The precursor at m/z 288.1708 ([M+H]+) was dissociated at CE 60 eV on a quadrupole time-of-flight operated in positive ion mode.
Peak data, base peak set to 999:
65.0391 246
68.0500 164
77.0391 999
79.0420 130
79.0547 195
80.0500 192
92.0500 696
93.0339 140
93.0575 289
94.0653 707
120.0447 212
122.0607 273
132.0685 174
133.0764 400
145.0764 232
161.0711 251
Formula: C16H21N3O2
Smiles: Cc1ncc(C(=O)N2CCC(O)(C3CC3)C2)c(C2CC2)n1
